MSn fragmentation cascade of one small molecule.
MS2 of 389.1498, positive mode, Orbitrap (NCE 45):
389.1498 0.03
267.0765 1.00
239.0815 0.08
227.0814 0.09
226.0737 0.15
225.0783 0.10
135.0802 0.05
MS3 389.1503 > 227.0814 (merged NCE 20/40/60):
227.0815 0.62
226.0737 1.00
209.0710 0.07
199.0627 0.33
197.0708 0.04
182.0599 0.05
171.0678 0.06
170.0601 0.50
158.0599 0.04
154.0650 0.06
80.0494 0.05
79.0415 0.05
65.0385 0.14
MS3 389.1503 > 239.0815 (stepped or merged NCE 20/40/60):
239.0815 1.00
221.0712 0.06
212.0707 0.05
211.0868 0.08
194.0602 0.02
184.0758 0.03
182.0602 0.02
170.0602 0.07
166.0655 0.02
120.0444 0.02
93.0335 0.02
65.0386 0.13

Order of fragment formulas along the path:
C23H21N2O4+ -(C10H10O2)-> C13H11N2O2+
C23H21N2O4+ -(C9H10O2)-> C14H11N2O2+
- Precursor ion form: [M+H]+
- Which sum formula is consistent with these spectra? C23H20N2O4
- What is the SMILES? CCc1ccc(OCC(=O)Nc2ccc(-c3nc4ccccc4o3)c(O)c2)cc1
